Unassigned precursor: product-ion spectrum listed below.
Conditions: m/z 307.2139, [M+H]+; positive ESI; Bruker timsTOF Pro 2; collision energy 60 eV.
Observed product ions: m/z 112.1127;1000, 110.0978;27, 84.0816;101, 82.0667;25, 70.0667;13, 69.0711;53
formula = C16H26N4O2
smiles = O=C(NC1CCC(O)C1)c1cnn(CCN2CCCCC2)c1
